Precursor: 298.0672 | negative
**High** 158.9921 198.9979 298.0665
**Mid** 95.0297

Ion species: [M-H]-
What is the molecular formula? C12H14FN3O3S
Main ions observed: 158.9921 C6H4FO2S-; 95.0297 C6H4F-
Annotation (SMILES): CC(C)(C)c1nc(NS(=O)(=O)c2cccc(F)c2)no1
Instrument: Bruker timsTOF Pro 2
CE: 20 eV
Collision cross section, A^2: 166.8
